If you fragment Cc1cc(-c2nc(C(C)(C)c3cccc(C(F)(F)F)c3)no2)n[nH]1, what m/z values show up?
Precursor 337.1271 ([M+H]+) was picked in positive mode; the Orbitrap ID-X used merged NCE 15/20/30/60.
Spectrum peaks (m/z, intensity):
109.0395 92 C5H5N2O+
151.0614 71 C6H7N4O+
159.0415 999
172.0369 89
187.0729 817 C10H10F3+
212.0682 242
337.1266 245 C16H16F3N4O+
